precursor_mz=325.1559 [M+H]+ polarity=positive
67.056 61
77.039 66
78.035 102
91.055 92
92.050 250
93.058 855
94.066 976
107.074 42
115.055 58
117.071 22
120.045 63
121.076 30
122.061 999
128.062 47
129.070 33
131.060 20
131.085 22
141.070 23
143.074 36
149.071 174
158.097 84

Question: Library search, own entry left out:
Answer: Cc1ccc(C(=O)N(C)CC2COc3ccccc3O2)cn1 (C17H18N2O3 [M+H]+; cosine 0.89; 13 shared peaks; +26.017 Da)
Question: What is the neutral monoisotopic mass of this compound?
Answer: 324.1474
Question: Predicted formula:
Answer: C19H20N2O3
Question: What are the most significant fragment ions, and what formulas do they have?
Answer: 158.097 C11H12N+, 149.071 C8H9N2O+, 122.061 C7H8NO+, 94.066 C6H8N+, 93.058 C6H7N+, 92.050 C6H6N+, 91.055 C7H7+, 78.035 C5H4N+
Question: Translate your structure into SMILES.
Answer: Cc1ccc(C(=O)N2CCC(C(=O)O)(c3ccccc3)CC2)cn1
Question: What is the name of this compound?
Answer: 1-(6-methylpyridine-3-carbonyl)-4-phenylpiperidine-4-carboxylic acid
Question: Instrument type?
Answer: Bruker timsTOF Pro 2
Question: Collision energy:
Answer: 60 eV
